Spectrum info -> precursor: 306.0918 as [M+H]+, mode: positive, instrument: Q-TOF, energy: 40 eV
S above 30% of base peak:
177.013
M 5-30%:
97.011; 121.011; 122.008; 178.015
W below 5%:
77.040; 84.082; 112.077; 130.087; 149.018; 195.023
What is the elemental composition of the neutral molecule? C14H15N3O3S
Indicative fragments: 84.082 = tetrahydropyridinium (piperidine type)
Annotation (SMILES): O=C(O)C1CCCN(C(=O)c2cc(-c3cccs3)[nH]n2)C1
Which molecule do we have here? 1-[5-(thiophen-2-yl)-1H-pyrazole-3-carbonyl]piperidine-3-carboxylic acid
